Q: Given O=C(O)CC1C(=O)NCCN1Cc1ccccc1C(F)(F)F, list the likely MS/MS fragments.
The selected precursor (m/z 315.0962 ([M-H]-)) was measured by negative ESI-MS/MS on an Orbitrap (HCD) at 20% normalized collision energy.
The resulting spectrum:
#1 111.0557 <100>
#2 155.0453 <11>
#3 159.0418 <25>
#4 315.0951 <7>
